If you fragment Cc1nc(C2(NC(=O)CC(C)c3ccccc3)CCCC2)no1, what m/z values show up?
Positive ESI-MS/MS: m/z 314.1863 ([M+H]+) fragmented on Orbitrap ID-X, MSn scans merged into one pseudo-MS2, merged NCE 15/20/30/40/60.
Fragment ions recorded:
mz = { 43.018, 51.023, 65.039, 67.054, 82.065, 84.081, 91.054, 105.070, 109.076, 151.087, 168.113, 314.187 };
y = { 18, 7, 9, 53, 7, 30, 7, 77, 72, 78, 100, 24 };
label = ["C2H3O+", "C4H3+", "C5H5+", "C5H7+", "C5H8N+", "C5H10N+", "C7H7+", "C8H9+", "C6H9N2+", "C8H11N2O+", "C8H14N3O+", "C18H24N3O2+"]
